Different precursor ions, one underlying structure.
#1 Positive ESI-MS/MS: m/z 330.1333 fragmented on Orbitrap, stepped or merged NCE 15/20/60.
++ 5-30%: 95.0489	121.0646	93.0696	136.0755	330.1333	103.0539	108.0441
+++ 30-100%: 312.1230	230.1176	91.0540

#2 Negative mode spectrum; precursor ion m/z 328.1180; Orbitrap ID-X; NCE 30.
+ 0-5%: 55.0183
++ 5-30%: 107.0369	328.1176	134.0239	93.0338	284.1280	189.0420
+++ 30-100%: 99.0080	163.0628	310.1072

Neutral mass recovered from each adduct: 329.1260 from 330.1333 as [M+H]+, 329.1253 from 328.1180 as [M-H]-.
- Predicted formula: C18H19NO5
- Key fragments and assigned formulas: from the [M+H]+ precursor, 312.1230 C18H18NO4+; 230.1176 C14H16NO2+; 121.0646 C8H9O+; 95.0489 C6H7O+; 91.0540 C7H7+
- Can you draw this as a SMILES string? O=C(O)CCC(=O)Nc1ccc(OCCOc2ccccc2)cc1
- Identity: 4-oxo-4-[4-(2-phenoxyethoxy)anilino]butanoic acid
